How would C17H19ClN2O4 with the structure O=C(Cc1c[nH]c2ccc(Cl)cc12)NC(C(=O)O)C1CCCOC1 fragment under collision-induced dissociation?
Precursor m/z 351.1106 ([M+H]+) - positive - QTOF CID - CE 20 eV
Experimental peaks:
peakList <- data.frame(mass_to_charge = c(97.0646, 114.0918, 160.0975, 164.0263, 305.1056, 351.1110),
  abundance = c(7, 25, 49, 55, 38, 100))
Ion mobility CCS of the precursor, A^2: 176.4
